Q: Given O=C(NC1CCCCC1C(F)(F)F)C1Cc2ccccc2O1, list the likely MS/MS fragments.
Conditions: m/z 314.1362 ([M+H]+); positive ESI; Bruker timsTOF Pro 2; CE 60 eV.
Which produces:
65.039:32 77.039:36 85.045:23 91.054:999 95.029:39 103.035:30 109.045:197 111.061:134 119.049:78 131.068:31
